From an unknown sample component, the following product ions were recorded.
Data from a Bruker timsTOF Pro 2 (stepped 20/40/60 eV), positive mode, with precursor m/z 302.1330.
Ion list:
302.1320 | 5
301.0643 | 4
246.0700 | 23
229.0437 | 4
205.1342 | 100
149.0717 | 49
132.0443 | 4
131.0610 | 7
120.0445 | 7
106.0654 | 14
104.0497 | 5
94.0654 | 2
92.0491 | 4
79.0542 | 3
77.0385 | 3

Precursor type [M+H-H2O]+; M(neutral) = 302.1330 + 17.0033 = 319.1363 Da.
The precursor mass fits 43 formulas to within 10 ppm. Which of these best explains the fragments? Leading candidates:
C13H22FN3O3S -0.9 ppm, 87%
C16H21N3O2S +2.6 ppm, 98%
C12H21N3O7 -5.2 ppm, 82%
C13H19F2N3O4 +6.0 ppm, 98%
C13H25N3O2S2 -7.9 ppm, 82%
C16H21N3O2S and C13H19F2N3O4 explain the fragments about equally well. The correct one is C16H21N3O2S (+2.6 ppm, RDBE 8).
Fragment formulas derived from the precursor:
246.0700 C12H12N3OS+, loss of butene (C4H8)
229.0437 C12H9N2OS+, loss of C4H11N
205.1342 C12H17N2O+, loss of C4H3NS
149.0717 C8H9N2O+, loss of C8H11NS
131.0610 C8H7N2+, loss of C8H13NOS
120.0445 C7H6NO+, loss of C9H14N2S
106.0654 C7H8N+, loss of C9H12N2OS
104.0497 C7H6N+, loss of C9H14N2OS
92.0491 C6H6N+, loss of C10H14N2OS
Thus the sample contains N-tert-butyl-3-({[4-(hydroxymethyl)-1,3-thiazol-2-yl]methyl}amino)benzamide (C16H21N3O2S), drawn as CC(C)(C)NC(=O)c1cccc(NCc2nc(CO)cs2)c1.
